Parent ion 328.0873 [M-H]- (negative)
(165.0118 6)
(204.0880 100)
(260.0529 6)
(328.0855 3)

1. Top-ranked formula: C15H15N5O2S
2. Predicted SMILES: Cc1cc(OC2CN(C(=O)Cc3ccsc3)C2)n2ncnc2n1
3. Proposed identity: 1-[3-({5-methyl-[1,2,4]triazolo[1,5-a]pyrimidin-7-yl}oxy)azetidin-1-yl]-2-(thiophen-3-yl)ethan-1-one
4. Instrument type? Orbitrap ID-X
5. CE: NCE 20%
